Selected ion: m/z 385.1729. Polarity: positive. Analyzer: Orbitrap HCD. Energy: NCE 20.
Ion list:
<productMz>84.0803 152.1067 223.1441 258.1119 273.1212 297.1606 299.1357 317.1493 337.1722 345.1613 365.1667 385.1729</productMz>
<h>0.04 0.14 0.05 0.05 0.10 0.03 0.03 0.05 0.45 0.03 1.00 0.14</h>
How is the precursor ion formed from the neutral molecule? [M+H]+
Which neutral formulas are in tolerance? C24H26ClFO (0.0 ppm), C17H34ClO3PS (+0.4 ppm), C16H28Cl2F2N4 (-0.7 ppm), C19H23F3N2O3 (-1.2 ppm), C21H27ClF2O2 (-3.0 ppm); 49 CHNOPSFCl formulas within 5 ppm
MolecularFormula: C19H23F3N2O3
Losses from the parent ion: FH (hydrogen fluoride) to 365.1667
Substructures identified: amide, benzene ring, piperidine, trifluoromethyl
Translate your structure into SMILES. CC(Oc1ccccc1C(F)(F)F)C(=O)N1CCC(NC(=O)C2CC2)CC1
